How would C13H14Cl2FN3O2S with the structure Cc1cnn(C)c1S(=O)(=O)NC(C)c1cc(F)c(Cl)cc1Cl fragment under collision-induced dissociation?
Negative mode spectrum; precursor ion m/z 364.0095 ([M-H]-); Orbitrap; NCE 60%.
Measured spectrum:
63.9619 61 O2S-
64.9697 28 HO2S-
68.0500 22
95.0609 100 C5H7N2-
105.9962 6 C2H4NO2S-
139.0507 7
159.0226 42 C5H7N2O2S-
162.9517 3 C6H2Cl2F-
200.0490 39
